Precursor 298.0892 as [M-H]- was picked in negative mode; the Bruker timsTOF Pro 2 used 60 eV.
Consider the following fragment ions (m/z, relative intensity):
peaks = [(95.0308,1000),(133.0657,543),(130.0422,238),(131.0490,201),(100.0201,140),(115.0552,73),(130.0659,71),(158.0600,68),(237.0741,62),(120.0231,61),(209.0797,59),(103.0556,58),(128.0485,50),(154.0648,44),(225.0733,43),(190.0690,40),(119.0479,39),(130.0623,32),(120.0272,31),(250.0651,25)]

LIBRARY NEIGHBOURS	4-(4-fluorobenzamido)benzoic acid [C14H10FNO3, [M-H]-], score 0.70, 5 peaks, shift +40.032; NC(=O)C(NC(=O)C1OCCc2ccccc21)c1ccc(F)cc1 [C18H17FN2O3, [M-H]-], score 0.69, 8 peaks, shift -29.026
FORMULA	C17H14FNO3
SMILES	O=C(O)c1cccc2c1CCN(C(=O)c1ccc(F)cc1)C2
